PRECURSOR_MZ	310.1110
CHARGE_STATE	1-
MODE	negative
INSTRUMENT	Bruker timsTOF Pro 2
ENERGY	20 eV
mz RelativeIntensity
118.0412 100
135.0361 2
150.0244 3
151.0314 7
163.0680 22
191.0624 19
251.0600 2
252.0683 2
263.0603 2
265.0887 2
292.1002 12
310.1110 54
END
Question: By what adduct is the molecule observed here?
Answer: [M-H]-
Question: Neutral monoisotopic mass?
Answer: 311.1182
Question: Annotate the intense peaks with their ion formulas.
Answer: 292.1002 C16H11FN5-; 191.0624 C10H8FN2O-; 163.0680 C9H8FN2-; 151.0314 C7H4FN2O-; 118.0412 C6H4N3-
Question: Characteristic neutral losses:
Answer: H2O (water) to 292.1002
Question: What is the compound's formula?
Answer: C16H14FN5O
Question: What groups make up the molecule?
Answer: amide, aniline nitrogen, benzene ring, pyrazole, aryl fluoride
Question: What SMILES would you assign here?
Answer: O=C(Nc1ccc(F)cc1NC1CC1)c1cnn2ncccc12
